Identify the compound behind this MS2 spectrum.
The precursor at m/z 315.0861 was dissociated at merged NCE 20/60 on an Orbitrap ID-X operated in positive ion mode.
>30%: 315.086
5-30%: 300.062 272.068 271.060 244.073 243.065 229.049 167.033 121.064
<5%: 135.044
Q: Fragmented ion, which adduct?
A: [M+H]+
Q: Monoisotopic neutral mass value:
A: 314.0790
Q: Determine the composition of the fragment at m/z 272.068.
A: C15H12O5+
Q: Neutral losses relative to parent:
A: CH3 (a methyl radical) to 300.062
Q: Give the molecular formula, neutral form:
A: C17H14O6
Q: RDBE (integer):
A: 11
Q: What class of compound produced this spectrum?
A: Phenylpropanoids and polyketides / Flavonoids
Q: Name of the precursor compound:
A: Kaempferol-7,4'-dimethyl ether
Q: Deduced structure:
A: COc1ccc(-c2oc3cc(OC)cc(O)c3c(=O)c2O)cc1
